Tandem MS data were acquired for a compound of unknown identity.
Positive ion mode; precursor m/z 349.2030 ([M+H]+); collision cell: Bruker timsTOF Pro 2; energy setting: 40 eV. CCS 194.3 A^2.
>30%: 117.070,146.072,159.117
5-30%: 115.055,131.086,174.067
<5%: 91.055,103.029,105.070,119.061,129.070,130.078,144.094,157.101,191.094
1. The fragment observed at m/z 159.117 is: C12H15+
2. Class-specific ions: 91.055 = benzyl/tropylium
3. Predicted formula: C21H24N4O
4. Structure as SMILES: CN(CC(=O)NC1CCC(C)(C)c2ccccc21)c1ccc(C#N)cn1
